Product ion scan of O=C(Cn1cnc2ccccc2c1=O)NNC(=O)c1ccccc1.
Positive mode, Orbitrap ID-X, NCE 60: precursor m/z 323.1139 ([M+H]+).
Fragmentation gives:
{peak_mz:105.0332; relInt:100; id:C7H5O+ | peak_mz:129.0445; relInt:47; id:C8H5N2+ | peak_mz:159.0551; relInt:31; id:C9H7N2O+ | peak_mz:147.0551; relInt:30; id:C8H7N2O+ | peak_mz:95.0488; relInt:26 | peak_mz:120.0442; relInt:13; id:C7H6NO+ | peak_mz:130.0286; relInt:11; id:C8H4NO+ | peak_mz:177.0659; relInt:9; id:C9H9N2O2+ | peak_mz:132.0443; relInt:6 | peak_mz:77.0383; relInt:5; id:C6H5+ | peak_mz:92.0492; relInt:4; id:C6H6N+ | peak_mz:131.0602; relInt:4; id:C8H7N2+ | peak_mz:187.0503; relInt:3; id:C10H7N2O2+ | peak_mz:53.0384; relInt:3 | peak_mz:109.0758; relInt:3; id:C6H9N2+}
